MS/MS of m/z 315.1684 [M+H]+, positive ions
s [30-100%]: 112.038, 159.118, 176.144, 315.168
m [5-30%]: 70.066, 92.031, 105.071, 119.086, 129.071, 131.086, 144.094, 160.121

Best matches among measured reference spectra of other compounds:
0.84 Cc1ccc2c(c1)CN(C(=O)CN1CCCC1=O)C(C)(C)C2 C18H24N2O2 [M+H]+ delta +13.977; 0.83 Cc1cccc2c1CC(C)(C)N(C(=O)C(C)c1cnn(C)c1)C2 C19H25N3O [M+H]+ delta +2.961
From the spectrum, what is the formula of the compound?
C16H21F3N2O
Structurally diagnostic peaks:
70.066 = pyrrolinium (proline/pyrrolidine immonium)
Structure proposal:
Cc1ccc(C)c(C2CCCN2C(=O)CNCC(F)(F)F)c1
Instrument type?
Bruker timsTOF Pro 2
Collision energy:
stepped 20/40/60 eV
CCS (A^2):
168.2
